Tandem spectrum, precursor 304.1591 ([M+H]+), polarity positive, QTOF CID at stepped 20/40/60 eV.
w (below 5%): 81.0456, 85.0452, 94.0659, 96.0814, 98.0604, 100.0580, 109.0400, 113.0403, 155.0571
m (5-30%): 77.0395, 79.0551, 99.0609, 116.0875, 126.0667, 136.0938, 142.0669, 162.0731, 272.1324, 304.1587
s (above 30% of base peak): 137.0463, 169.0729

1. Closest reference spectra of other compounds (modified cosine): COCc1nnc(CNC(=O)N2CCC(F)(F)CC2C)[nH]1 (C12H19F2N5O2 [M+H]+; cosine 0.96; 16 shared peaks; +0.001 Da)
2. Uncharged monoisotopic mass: 303.1507
3. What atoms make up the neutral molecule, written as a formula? C12H19F2N5O2
4. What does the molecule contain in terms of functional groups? methoxy; urea; piperidine
5. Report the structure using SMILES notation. COCc1nnc(CNC(=O)N2CCC(F)(F)C(C)C2)[nH]1
6. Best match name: 4,4-difluoro-N-{[5-(methoxymethyl)-4H-1,2,4-triazol-3-yl]methyl}-3-methylpiperidine-1-carboxamide
